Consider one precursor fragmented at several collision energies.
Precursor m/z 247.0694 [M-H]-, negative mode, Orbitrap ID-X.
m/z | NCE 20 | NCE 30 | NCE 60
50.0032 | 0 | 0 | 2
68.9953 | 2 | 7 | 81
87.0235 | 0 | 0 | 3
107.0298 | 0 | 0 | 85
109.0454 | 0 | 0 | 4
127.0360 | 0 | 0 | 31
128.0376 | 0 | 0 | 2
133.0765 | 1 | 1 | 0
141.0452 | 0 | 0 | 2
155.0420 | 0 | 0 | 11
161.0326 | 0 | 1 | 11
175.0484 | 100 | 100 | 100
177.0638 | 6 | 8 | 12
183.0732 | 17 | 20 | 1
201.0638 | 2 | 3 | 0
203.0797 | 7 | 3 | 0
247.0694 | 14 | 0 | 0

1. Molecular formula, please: C10H11F3N2O2
2. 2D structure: CC(C(=O)O)n1nc(C(F)(F)F)cc1C1CC1
